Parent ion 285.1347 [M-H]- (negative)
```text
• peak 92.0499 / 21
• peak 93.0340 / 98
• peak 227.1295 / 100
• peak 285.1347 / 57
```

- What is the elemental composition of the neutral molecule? C15H18N4O2
- SMILES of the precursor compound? c1cccc(OCC(=O)NC2CCc3nc(C)nn3C2)c1
- Instrument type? Orbitrap ID-X
- CE: merged NCE 20/30/60
